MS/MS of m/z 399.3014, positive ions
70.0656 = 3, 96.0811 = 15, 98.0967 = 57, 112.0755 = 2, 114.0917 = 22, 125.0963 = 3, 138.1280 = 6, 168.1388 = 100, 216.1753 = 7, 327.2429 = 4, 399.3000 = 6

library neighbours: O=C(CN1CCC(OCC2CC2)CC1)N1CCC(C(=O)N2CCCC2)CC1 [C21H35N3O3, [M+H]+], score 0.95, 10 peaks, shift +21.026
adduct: [M+H]+
formula: C25H38N2O2
smiles: Cc1ccc(CCC2CCN(C(=O)CN3CCC(OC4CCC4)CC3)CC2)cc1
name: 2-(4-cyclobutoxypiperidin-1-yl)-1-{4-[2-(4-methylphenyl)ethyl]piperidin-1-yl}ethan-1-one
instrument: Bruker timsTOF Pro 2
collision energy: 40 eV
ccs: 218.7
